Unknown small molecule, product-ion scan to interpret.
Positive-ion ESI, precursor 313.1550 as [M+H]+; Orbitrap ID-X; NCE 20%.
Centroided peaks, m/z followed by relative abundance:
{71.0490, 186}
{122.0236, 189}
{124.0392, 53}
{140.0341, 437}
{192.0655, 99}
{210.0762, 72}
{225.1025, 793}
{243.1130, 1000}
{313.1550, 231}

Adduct [M+H]+ -> M = 313.1550 - 1.0073 = 312.1477 Da
There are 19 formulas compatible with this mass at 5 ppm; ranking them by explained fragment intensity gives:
C18H20N2O3 +1.1 ppm, 97%
C12H21N6O2P +4.4 ppm, 79%
C8H18F2N8O3 +2.3 ppm, 73%
Final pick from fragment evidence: C18H20N2O3, at +1.1 ppm, RDBE 10.
Annotated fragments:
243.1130 C14H15N2O2+, loss of C4H6O
225.1025 C14H13N2O+, loss of C4H8O2
192.0655 C10H10NO3+, loss of C8H11N
124.0392 C6H6NO2+, loss of C12H15NO
122.0236 C6H4NO2+, loss of C12H17NO
71.0490 C4H7O+, loss of C14H14N2O2
Conclusion: N-(3,4-dimethylphenyl)-2-(oxolan-3-yloxy)pyridine-3-carboxamide, C18H20N2O3, Cc1ccc(NC(=O)c2cccnc2OC2CCOC2)cc1C.
